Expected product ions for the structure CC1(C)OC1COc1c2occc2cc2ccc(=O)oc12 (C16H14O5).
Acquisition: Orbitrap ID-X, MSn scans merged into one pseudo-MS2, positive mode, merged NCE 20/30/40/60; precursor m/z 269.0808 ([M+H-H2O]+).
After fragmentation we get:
63.023|0.45
89.039|1.00
115.054|0.32
145.028|0.45
147.044|0.42
173.023|0.98
201.018|0.40
203.034|0.57
